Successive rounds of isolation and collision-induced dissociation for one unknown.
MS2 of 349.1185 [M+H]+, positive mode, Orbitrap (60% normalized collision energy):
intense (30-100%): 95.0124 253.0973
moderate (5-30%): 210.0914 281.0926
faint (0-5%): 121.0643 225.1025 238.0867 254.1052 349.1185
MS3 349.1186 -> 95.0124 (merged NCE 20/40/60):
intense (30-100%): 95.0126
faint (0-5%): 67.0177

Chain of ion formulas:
C20H17N2O4+ -(C15H14N2O2)-> C5H3O2+
{"formula": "C20H16N2O4", "smiles": "Cc1cc(C)c2oc(-c3cc(NC(=O)c4ccco4)ccc3O)nc2c1"}
